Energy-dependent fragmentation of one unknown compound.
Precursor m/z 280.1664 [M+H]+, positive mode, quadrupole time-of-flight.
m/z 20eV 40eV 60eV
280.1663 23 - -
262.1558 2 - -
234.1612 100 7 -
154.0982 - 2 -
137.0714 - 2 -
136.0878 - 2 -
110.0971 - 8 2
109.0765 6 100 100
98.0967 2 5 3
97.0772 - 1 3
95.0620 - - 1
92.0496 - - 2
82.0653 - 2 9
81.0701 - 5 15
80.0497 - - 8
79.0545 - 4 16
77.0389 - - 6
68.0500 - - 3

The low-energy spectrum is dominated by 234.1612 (C13H20N3O+), the high-energy spectrum by 109.0765 (C6H9N2+).
FORMULA: C14H21N3O3
SMILES: Cc1cc(C)n(CC(=O)NC2(C(=O)O)CCCCC2)n1
